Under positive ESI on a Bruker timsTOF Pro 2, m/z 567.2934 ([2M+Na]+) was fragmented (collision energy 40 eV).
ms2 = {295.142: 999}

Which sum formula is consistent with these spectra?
C16H20N2O2
